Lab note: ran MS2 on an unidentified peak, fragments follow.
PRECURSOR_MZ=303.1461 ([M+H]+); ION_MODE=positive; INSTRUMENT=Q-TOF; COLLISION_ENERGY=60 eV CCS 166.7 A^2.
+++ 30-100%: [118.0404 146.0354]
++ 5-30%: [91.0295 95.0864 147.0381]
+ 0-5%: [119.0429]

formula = C15H18N4O3
name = 2-methyl-2-{pyrazolo[1,5-a]pyrimidine-3-amido}cyclohexane-1-carboxylic acid
smiles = C(=O)(O)C1CCCCC1(C)NC(=O)c1cnn2cccnc12
